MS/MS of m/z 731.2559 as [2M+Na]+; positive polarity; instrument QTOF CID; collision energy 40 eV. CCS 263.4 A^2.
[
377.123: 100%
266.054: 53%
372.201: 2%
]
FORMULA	C18H18N4O4
PRECURSOR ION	C36H36N8NaO8+
NAME	1-[3-(pyrazine-2-amido)benzoyl]piperidine-2-carboxylic acid
SMILES	O=C(Nc1cccc(C(=O)N2CCCCC2C(=O)O)c1)c1cnccn1
